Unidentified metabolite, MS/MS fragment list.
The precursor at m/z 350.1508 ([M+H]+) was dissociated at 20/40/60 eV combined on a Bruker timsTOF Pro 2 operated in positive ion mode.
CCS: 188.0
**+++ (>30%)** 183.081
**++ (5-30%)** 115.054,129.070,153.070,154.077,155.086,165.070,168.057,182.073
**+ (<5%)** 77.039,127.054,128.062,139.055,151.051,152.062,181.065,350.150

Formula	C20H19N3O3
Name	5,6-dimethyl-3-oxo-N-[(3-phenoxyphenyl)methyl]-2,3-dihydropyridazine-4-carboxamide
Smiles	Cc1n[nH]c(=O)c(C(=O)NCc2cccc(Oc3ccccc3)c2)c1C
